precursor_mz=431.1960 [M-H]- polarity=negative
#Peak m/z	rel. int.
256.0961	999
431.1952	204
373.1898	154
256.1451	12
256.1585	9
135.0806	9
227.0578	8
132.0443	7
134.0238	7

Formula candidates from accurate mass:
C19H33FN4O2S2 (+0.9 ppm), C23H38Cl2OS (+2.9 ppm), C19H38Cl2O6 (-2.9 ppm), C26H28N2O4 (-3.8 ppm), C27H26F2N2O (+4.5 ppm); 72 CHNOPSFCl formulas within 5 ppm
What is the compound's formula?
C26H28N2O4
Note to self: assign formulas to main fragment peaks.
373.1898 C24H25N2O2-, 256.0961 C15H14NO3-
Annotated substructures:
amide, benzene ring
Can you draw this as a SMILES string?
CCOc1ccccc1NC(=O)c1ccc(OCC(=O)Nc2ccccc2C(C)C)cc1
MS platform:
Orbitrap ID-X
CE:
20% (normalized)
